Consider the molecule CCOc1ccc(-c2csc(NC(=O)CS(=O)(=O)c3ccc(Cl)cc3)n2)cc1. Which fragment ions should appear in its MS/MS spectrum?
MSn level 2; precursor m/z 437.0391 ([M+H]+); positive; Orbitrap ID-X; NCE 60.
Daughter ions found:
big peaks:
192.035, 193.043, 220.067, 221.074
mid-size peaks:
139.006, 151.021, 174.962, 247.054
